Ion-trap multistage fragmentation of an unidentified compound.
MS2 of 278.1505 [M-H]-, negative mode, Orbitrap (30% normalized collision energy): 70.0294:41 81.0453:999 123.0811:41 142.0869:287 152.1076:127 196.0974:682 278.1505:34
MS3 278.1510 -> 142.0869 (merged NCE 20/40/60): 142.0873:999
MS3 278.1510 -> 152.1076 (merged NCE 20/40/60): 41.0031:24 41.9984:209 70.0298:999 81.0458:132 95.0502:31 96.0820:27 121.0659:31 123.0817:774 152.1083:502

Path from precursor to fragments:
C14H20N3O3- -(C7H8N2O)-> C7H12NO2-
C14H20N3O3- -(C5H6N2O2)-> C9H14NO-
Based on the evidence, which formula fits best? C14H21N3O3. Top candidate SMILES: Cc1cnn(CCC(=O)N2CCC(CC(=O)O)CC2)c1.
